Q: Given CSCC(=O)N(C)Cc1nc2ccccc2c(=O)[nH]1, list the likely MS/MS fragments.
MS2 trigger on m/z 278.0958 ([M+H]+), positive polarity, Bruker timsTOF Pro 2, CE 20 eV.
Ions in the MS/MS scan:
{"peaks": {"278.096": [8.3, "C13H16N3O2S+"], "260.086": [2.5, "C13H14N3OS+"], "190.098": [100.0, "C10H12N3O+"], "147.056": [12.7, "C8H7N2O+"]}}
